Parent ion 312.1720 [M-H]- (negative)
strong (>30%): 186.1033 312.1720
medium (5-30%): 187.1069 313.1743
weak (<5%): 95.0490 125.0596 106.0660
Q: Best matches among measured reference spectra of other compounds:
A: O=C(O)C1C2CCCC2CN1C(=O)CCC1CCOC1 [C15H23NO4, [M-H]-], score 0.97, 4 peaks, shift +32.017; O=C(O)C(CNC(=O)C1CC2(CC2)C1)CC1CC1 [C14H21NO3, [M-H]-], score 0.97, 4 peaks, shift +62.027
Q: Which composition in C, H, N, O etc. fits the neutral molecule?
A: C18H23N3O2
Q: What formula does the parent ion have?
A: C18H22N3O2-
Q: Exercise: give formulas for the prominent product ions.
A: 186.1033 C11H12N3-
Q: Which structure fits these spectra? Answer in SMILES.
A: Cc1ccc(-n2nc(NC(=O)C(C)(O)C3CCC3)cc2C)cc1
Q: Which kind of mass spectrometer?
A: Bruker timsTOF Pro 2
Q: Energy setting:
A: 20/40/60 eV combined
Q: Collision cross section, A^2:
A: 188.8
